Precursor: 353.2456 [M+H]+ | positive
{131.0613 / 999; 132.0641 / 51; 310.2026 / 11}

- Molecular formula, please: C20H28N6
- Which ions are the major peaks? 131.0613 C8H7N2+
- DBE: 10
- Which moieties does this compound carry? tertiary amine; pyridine; piperidine; imidazole; pyrazole
- SMILES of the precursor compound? CN(Cc1cnc2ccccn12)CC1CCCN(C)C1c1cnn(C)c1
- Instrument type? Bruker timsTOF Pro 2
- Which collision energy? 20 eV
- CCS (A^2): 267.9
